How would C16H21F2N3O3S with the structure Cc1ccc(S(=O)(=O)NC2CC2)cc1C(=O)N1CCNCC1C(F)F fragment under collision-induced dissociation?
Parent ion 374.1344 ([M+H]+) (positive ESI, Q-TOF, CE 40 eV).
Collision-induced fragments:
mass	Abundance %	Annotation
238.054	100	C11H12NO3S+
118.042	21
131.073	12	C9H9N+
146.097	12
130.068	7
131.086	6
129.070	6
183.012	5	C8H7O3S+
Ion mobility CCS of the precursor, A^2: 192.0
